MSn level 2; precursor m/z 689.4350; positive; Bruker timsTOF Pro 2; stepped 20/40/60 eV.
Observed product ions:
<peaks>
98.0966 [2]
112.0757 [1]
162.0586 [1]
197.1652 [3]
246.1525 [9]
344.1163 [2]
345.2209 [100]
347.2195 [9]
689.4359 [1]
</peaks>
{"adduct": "[2M+H]+", "neutral_mass": "344.2134", "formula": "C17H32N2O3S", "smiles": "CC(C)(C)CCS(=O)(=O)N1CCC(CN2CCCCC2=O)CC1"}
